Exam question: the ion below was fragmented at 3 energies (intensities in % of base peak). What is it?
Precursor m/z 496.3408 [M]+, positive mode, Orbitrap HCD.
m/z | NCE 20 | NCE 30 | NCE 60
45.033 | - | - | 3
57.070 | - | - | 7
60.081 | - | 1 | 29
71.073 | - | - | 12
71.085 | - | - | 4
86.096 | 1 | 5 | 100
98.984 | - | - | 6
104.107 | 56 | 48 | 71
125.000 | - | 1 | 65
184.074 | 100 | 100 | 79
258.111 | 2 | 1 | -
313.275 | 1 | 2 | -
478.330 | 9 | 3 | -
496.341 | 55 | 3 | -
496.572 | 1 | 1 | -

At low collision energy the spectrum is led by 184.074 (C5H15NO4P+); at high energy, 86.096 (C5H12N+) takes over.
1. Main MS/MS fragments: 184.074 C5H15NO4P+; 125.000 C2H6O4P+; 104.107 C5H14NO+; 86.096 C5H12N+; 71.073 C4H9N+; 60.081 C3H10N+
2. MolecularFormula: C24H51NO7P+
3. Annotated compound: 1-Palmitoyl-sn-glycero-3-phosphocholine
4. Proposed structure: CCCCCCCCCCCCCCCC(=O)OCC(O)COP(=O)(O)OCC[N+](C)(C)C
